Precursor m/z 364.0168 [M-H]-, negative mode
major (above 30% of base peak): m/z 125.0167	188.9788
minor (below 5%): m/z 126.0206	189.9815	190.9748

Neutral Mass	365.0237
Candidate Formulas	C15H12ClN3O4S (+1.0 ppm), C16H7F4N3OS (-1.4 ppm), C13H5F6N3O3 (+1.6 ppm), C14H17Cl2NO4S (-4.0 ppm), C10H12ClF4N3O3S (+4.6 ppm); 144 CHNOPSFCl formulas within 10 ppm
Formula	C15H12ClN3O4S
Fragments	188.9788 C7H6ClO2S-; 125.0167 C7H6Cl-
Smiles	Cc1ccc(Cl)cc1S(=O)(=O)Nc1ccc2[nH]nc(C(=O)O)c2c1
Instrument	Bruker timsTOF Pro 2
Collision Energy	40 eV
Ccs	173.4
